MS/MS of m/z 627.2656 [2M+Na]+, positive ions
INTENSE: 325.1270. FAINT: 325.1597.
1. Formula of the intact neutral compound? C15H18N4O3
2. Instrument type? Bruker timsTOF Pro 2
3. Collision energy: 20 eV
4. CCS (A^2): 240.8
